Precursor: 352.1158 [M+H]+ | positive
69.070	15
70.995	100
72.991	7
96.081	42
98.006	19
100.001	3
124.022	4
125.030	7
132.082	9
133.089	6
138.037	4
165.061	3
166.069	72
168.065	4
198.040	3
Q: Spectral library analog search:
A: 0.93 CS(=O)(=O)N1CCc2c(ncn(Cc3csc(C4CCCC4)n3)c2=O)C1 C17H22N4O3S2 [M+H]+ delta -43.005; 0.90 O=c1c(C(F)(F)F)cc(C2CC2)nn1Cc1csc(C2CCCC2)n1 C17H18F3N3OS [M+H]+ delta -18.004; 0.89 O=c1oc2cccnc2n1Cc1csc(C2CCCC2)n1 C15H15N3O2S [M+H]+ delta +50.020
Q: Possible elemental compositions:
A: C16H18F5NS (+1.5 ppm), C16H21N3O2S2 (+2.9 ppm), C12H21N3O7S (-4.3 ppm); 89 CHNOPSFCl formulas within 10 ppm
Q: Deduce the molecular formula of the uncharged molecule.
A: C16H21N3O2S2
Q: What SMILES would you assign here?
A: Cc1cc(NC(=O)C(C)SCc2csc(C3CCCC3)n2)no1
Q: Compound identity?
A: 2-{[(2-cyclopentyl-1,3-thiazol-4-yl)methyl]sulfanyl}-N-(5-methyl-1,2-oxazol-3-yl)propanamide
Q: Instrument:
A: Bruker timsTOF Pro 2
Q: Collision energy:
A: 60 eV
Q: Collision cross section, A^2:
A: 180.2
